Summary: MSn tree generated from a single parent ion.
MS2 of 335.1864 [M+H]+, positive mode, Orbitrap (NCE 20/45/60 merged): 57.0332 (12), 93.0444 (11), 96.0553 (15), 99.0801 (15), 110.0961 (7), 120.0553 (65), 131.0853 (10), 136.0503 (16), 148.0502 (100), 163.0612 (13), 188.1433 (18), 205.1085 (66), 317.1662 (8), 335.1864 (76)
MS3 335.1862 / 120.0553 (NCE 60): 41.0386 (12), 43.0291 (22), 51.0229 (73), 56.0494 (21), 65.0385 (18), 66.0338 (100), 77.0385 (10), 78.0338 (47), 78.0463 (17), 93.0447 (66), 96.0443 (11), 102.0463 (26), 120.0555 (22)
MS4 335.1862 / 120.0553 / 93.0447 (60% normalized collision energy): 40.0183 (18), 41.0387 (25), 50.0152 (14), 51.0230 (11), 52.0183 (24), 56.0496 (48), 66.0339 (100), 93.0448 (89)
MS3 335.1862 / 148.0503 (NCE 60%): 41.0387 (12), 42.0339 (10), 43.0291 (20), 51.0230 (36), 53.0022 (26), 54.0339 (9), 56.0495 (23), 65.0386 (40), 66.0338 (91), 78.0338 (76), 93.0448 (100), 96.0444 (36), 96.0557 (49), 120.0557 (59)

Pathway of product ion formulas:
C20H23N4O+, minus C14H17NO gives C6H6N3+, minus CHN gives C5H5N2+
C20H23N4O+, minus C13H17N gives C7H6N3O+
FORMULA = C20H22N4O
SMILES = CCCN(C(=O)c1ccc2nncn2c1)C1CCc2ccccc2C1
